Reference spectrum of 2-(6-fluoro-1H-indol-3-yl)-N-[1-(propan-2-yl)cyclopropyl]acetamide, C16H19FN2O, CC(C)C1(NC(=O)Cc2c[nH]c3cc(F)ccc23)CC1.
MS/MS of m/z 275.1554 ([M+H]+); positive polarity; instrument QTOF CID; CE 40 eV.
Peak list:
strong (30-100%):
100.113 [C6H14N+] 148.056 [C9H7FN+]
weak (0-5%):
83.087 [C6H11+] 101.039 128.051
CCS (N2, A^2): 163.8
